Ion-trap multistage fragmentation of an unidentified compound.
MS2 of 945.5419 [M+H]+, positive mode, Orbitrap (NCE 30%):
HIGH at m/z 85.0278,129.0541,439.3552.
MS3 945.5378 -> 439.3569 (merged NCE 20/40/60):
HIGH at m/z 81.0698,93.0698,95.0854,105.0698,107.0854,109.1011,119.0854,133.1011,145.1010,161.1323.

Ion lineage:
C48H81O18+ -(C18H34O16)-> C30H47O2+
FORMULA	C48H80O18
SMILES	C12(C)CCC(OC3OC(COC4OC(CO)C(O)C(O)C4O)C(OC4OC(C)C(O)C(O)C4O)C(O)C3O)C(C)(CO)C1CCC1(C)C2CC=C2C3CC(C)(C)CCC3(CO)C(O)CC21C
NAME	Nepasaikosaponin k
